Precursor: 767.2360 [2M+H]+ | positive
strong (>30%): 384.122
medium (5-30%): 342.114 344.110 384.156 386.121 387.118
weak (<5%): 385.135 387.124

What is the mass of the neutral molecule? 383.1149. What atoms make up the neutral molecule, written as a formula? C19H18ClN5O2. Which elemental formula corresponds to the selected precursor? C38H37Cl2N10O4+. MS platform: Bruker timsTOF Pro 2. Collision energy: 40 eV. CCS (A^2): 246.3.
